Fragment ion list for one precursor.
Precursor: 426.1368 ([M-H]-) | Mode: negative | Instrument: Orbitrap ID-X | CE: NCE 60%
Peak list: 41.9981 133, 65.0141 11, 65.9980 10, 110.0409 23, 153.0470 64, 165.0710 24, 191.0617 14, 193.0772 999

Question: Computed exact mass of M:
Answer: 427.1445
Question: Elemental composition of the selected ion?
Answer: C24H17FN5O2-
Question: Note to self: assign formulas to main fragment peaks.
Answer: 193.0772 C13H9N2-, 153.0470 C7H6FN2O-, 41.9981 CNO-
Question: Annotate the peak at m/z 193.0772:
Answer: C13H9N2-
Question: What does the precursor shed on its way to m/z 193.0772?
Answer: C11H8FN3O2
Question: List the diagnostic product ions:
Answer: 41.9981 = cyanate
Question: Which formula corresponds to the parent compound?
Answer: C24H18FN5O2
Question: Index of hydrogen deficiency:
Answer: 18
Question: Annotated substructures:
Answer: amide, nitrile, benzene ring, pyrazole, aryl fluoride
Question: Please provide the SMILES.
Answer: N#CCCn1cc(C(=O)Nc2ccc(F)c(C(N)=O)c2)c(-c2cccc3ccccc23)n1
